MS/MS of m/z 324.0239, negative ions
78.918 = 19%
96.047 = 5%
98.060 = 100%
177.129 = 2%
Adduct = [M-H]-
Formula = C14H16BrNO3
Precursor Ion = C14H15BrNO3-
Fragments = 98.060 C5H8NO-; 96.047 C5H6NO-; 78.918 Br-
Diagnostic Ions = 78.918 = bromide
Smiles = CC1CC1C(=O)NC(CC(=O)O)c1cccc(Br)c1
Instrument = Bruker timsTOF Pro 2
Collision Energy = 60 eV
Ccs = 173.2
